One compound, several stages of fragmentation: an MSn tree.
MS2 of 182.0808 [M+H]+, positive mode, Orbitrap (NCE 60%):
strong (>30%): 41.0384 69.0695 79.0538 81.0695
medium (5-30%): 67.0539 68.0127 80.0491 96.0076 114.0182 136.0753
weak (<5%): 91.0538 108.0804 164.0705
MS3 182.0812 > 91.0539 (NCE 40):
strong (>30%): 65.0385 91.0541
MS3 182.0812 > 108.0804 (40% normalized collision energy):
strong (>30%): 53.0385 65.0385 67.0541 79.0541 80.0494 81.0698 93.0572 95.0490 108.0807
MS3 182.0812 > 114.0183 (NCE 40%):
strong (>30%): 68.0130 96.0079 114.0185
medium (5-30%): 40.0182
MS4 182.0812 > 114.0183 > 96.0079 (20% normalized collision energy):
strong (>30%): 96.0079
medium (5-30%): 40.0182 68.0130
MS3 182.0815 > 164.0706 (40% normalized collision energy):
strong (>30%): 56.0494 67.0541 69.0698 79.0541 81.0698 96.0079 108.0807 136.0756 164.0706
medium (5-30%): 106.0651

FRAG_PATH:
C9H12NO3+ -(C2H2O3)-> C7H10N+
C9H12NO3+ -(C5H8)-> C4H4NO3+ -(H2O)-> C4H2NO2+
C9H12NO3+ -(H2O)-> C9H10NO2+
- Chemical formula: C9H11NO3
- Inferred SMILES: C1CCC(c2nc(C(=O)O)co2)C1
